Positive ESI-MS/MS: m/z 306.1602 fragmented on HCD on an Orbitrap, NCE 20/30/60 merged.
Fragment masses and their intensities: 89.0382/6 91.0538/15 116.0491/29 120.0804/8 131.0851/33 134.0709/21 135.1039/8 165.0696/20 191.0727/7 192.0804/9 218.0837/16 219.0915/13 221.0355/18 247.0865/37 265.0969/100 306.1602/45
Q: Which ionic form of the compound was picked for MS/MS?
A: [M+H]+
Q: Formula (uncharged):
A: C19H19N3O
Q: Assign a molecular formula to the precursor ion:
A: C19H20N3O+
Q: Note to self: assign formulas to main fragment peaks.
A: 247.0865 C16H11N2O+, 219.0915 C15H11N2+, 218.0837 C15H10N2+, 134.0709 C7H8N3+
Q: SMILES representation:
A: CCN(C)C(=O)c1cc(-c2ccccc2)n(-c2ccccc2)n1
